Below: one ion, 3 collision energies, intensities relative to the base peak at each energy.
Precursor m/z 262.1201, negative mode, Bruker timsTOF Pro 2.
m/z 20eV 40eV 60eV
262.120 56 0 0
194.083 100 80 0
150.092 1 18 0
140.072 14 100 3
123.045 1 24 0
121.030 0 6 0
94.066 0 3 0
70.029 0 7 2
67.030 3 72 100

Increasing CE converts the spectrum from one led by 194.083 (C10H12NO3-) to one led by 67.030 (C3H3N2-).
- Give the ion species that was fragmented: [M-H]-
- Give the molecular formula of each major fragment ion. 194.083 C10H12NO3-, 150.092 C9H12NO-, 140.072 C7H10NO2-, 123.045 C7H7O2-, 67.030 C3H3N2-
- State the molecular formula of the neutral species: C13H17N3O3
- Proposed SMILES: c1ccn(CCC(=O)NC2CC3CC3(C(=O)O)C2)n1
